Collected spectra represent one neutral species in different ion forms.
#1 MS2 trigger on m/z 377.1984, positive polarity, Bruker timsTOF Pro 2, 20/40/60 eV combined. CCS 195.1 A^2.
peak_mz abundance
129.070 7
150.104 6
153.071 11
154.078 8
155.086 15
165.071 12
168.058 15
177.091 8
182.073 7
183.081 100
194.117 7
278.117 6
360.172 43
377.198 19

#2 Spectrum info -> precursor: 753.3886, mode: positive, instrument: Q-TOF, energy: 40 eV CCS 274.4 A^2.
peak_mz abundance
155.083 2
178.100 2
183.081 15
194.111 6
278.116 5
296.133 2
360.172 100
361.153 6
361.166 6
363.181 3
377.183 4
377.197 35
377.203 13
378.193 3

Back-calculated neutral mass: 376.1911 from 377.1984 as [M+H]+; 376.1907 from 753.3886 as [2M+H]+.
FORMULA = C22H24N4O2
FRAGMENTS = from the [2M+H]+ precursor, 377.197 C22H25N4O2+; 361.166 C21H21N4O2+; 360.172 C22H22N3O2+; 183.081 C13H11O+
SMILES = Cn1cc(C2NC(=O)CCC2NCc2cccc(Oc3ccccc3)c2)cn1
NAME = (5R,6S)-6-(1-methyl-1H-pyrazol-4-yl)-5-{[(3-phenoxyphenyl)methyl]amino}piperidin-2-one
